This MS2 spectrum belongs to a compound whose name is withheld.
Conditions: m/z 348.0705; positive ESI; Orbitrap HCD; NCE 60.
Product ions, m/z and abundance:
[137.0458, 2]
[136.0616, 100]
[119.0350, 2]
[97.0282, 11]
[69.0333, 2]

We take [M+H]+, so the intact neutral weighs 348.0705 - 1.0073 = 347.0632 Da.
Of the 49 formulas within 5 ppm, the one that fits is C10H14N5O7P (+0.4 ppm, RDBE 7).
Fragment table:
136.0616 C5H6N5+, loss of C5H9O7P; protonated adenine
97.0282 C5H5O2+, loss of C5H10N5O5P
Substructures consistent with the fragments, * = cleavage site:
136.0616 *n1cnc2c(N)ncnc21
Classify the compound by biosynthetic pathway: Carbohydrates; Nucleosides
Our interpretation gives 5'-adenylic acid (C10H14N5O7P): Nc1ncnc2c1ncn2C1OC(COP(=O)(O)O)C(O)C1O
